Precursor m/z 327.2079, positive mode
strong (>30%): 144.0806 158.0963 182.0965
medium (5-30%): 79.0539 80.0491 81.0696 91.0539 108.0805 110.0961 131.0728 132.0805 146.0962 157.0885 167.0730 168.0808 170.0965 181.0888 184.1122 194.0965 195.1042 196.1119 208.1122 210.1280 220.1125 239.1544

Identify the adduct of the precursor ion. [M+H]+. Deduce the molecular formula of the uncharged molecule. C20H26N2O2. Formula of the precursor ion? C20H27N2O2+. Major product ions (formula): 210.1280 C15H16N+, 194.0965 C14H12N+, 182.0965 C13H12N+, 158.0963 C11H12N+, 144.0806 C10H10N+. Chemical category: Alkaloids and derivatives > Ajmaline-sarpagine alkaloids. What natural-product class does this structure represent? Alkaloids / Tryptophan alkaloids / Corynanthe type. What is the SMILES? CCC1C2CC3C4N(C)c5ccccc5C45CC(C2C5O)N3C1O. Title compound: (+)-Ajmaline. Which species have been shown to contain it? Rauvolfia serpentina, Rauvolfia volkensii, Rauvolfia verticillata, Rauvolfia yunnanensis and 23 more. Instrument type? Orbitrap ID-X. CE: NCE 60%.
